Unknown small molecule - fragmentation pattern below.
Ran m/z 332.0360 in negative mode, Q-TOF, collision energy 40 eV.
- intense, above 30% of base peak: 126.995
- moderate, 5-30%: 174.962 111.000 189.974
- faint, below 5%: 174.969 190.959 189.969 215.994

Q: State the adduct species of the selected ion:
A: [M-H]-
Q: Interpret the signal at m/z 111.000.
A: C6H4Cl-
Q: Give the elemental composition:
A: C13H16ClNO5S
Q: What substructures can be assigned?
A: carboxylic acid, alcohol, sulfonamide, benzene ring, piperidine, aryl chloride
Q: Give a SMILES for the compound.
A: CC1CCC(O)CN1S(=O)(=O)c1ccc(C(=O)O)c(Cl)c1
